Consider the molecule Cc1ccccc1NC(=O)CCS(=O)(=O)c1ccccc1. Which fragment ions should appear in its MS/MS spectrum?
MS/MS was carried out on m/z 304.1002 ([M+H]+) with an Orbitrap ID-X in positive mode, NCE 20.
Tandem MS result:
Mass: 108.081 125.005 144.081 162.091 197.027 304.101
Relative: 80 999 24 173 208 38
ion: [C7H10N+] [C6H5OS+] [C10H10N+] [C10H12NO+] [C9H9O3S+] [C16H18NO3S+]
